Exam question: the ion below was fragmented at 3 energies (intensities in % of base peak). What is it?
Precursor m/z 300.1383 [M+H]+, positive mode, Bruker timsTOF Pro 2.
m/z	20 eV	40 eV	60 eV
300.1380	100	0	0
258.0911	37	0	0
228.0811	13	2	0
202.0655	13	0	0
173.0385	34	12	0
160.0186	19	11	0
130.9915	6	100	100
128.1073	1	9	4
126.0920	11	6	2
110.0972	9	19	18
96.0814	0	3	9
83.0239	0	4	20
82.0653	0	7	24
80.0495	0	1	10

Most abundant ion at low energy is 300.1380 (C13H22N3O3S+); at high energy it is 130.9915 (C3H3N2O2S+).
Assign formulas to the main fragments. 258.0911 C10H16N3O3S+, 228.0811 C9H14N3O2S+, 202.0655 C7H12N3O2S+, 173.0385 C6H9N2O2S+, 130.9915 C3H3N2O2S+, 126.0920 C7H12NO+, 110.0972 C7H12N+, 82.0653 C5H8N+. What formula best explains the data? C13H21N3O3S. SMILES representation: CC(C)n1cc(S(=O)(=O)N2CCC3(CCOC3)C2)cn1.
